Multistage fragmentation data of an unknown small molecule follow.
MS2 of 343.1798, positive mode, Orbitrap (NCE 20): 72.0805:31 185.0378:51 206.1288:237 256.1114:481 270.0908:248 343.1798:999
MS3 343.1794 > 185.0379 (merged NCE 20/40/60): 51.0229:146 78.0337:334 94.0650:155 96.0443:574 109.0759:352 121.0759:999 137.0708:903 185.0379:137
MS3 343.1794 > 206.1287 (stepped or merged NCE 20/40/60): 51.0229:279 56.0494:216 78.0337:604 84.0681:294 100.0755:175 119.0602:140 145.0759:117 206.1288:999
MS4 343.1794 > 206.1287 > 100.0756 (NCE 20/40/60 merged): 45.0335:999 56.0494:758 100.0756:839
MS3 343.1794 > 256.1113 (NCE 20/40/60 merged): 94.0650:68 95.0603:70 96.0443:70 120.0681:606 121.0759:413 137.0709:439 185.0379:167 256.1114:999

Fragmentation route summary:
C15H27N4O3S+ -(C8H18N2O)-> C7H9N2O2S+
C15H27N4O3S+ -(C4H11NO2S)-> C11H16N3O+ -(C6H6N2)-> C5H10NO+
C15H27N4O3S+ -(C4H9NO)-> C11H18N3O2S+
Adduct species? [M+H]+
What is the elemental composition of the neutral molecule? C15H26N4O3S
Q: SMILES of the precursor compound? c1cc(N2CCN(CCO)CC2)ncc1S(=O)(=O)N(CC)CC
Give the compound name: N,N-diethyl-6-[4-(2-hydroxyethyl)-1-piperazinyl]-3-pyridinesulfonamide
